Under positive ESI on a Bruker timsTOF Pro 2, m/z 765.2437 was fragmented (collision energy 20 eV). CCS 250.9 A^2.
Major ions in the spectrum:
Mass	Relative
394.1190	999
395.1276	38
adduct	[2M+Na]+
neutral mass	371.1281
formula	C19H18FN3O4
rdbe	12
